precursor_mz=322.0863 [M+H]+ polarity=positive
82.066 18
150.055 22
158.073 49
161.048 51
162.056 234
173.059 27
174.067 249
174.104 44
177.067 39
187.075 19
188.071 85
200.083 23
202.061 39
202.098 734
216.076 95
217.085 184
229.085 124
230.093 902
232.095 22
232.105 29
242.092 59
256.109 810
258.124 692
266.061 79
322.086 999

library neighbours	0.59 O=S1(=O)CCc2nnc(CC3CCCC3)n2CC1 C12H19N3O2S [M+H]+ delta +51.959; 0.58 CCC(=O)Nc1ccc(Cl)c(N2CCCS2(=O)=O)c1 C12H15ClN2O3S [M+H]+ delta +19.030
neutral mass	321.0783
formula	C14H15N3O4S
fragments	256.109 C14H14N3O2+, 230.093 C12H12N3O2+, 202.098 C11H12N3O+
smiles	O=S1(=O)CCc2nnc(-c3ccc4c(c3)OCCO4)n2CC1
instrument	Bruker timsTOF Pro 2
collision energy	40 eV
ccs	173.5
